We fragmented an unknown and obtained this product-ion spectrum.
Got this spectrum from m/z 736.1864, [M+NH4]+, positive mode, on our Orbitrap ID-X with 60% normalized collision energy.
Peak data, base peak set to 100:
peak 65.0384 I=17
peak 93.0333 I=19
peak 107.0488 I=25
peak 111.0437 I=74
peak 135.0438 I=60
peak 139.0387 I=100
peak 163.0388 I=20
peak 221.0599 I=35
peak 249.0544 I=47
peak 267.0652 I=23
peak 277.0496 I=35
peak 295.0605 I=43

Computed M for [M+NH4]+: 736.1864 - 18.0338 = 718.1526
Of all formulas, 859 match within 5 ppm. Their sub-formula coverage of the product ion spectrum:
C31H31ClN4O14 +0.1 ppm, 100%
C42H32Cl2O7 +0.1 ppm, 100%
C39H20F2N8O5 +0.1 ppm, 100%
C36H30O16 -1.1 ppm, 100%
Rather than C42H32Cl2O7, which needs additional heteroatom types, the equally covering C36H30O16 is selected (-1.1 ppm, RDBE 22).
Here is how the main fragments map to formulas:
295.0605 C17H11O5+, loss of C19H23NO11
249.0544 C16H9O3+, loss of C20H25NO13
139.0387 C7H7O3+, loss of C29H27NO13
135.0438 C8H7O2+, loss of C28H27NO14
111.0437 C6H7O2+, loss of C30H27NO14
Cleavage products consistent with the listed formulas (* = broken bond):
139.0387 *OC(*)c1ccc(O)c(O)c1
Identification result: Salvianolic acid B (C36H30O16) with SMILES O=C(C=Cc1ccc(O)c2c1C(C(=O)OC(Cc1ccc(O)c(O)c1)C(=O)O)C(c1ccc(O)c(O)c1)O2)OC(Cc1ccc(O)c(O)c1)C(=O)O.
NPClassifier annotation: Shikimates and Phenylpropanoids / Lignans / Neolignans
